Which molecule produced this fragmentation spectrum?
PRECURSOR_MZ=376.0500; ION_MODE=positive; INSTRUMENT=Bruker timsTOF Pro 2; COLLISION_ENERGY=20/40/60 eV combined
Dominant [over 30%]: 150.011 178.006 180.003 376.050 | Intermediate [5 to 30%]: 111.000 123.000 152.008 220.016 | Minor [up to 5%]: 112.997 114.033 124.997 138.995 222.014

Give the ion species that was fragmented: [M+H]+
Which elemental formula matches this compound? C17H11ClFN3O4
Can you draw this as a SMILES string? Fc1ccc([N+](=O)[O-])cc1NC(=O)c1c(-c2ccccc2Cl)noc1C
